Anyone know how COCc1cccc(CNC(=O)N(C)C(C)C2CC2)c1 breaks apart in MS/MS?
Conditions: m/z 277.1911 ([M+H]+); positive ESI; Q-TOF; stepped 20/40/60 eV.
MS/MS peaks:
71.0732(4)
77.0388(27)
79.0544(21)
91.0544(6)
100.1125(33)
103.0545(19)
105.0702(100)
120.0811(27)
135.0808(9)
177.1029(87)
245.1655(7)
277.1917(89)
